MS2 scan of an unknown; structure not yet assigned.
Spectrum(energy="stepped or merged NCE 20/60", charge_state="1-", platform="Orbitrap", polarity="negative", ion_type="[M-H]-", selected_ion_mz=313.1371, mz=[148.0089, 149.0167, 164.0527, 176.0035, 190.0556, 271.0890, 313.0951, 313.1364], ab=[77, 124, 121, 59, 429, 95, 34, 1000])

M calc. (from [M-H]-): 313.1371 + 1.0073 = 314.1444 Da
Entry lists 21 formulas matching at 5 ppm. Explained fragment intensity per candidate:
C8H20F2N8OS -1.6 ppm, 86%
C17H24ClFO2 -1.6 ppm, 87%
C18H22N2OS -2.9 ppm, 100%
C12H21F3N2O4 -3.1 ppm, 87%
Checked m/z 164.0527 again - fits C9H10NS- under C18H22N2OS, nothing fits under C17H24ClFO2.
best_formula=C18H22N2OS ppm_error=-2.9 rdbe=9
Diagnostic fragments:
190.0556 C10H10N2S-, loss of C8H11O
176.0035 C8H4N2OS-, loss of C10H17
164.0527 C9H10NS-, loss of C9H11NO
149.0167 C7H5N2S-, loss of C11H16O
148.0089 C7H4N2S-, loss of C11H17O
Structural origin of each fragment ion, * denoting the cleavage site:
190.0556 *Nc1sc2c(c1C#N)CCC(C)C2
164.0527 *Nc1sc2c(c1*)CCC(C)C2
On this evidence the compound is N-(3-cyano-6-methyl-4,5,6,7-tetrahydro-1-benzothiophen-2-yl)bicyclo[2.2.1]heptane-2-carboxamide (C18H22N2OS), SMILES s1c2c(c(C#N)c1NC(=O)C1CC3CCC1C3)CCC(C)C2.
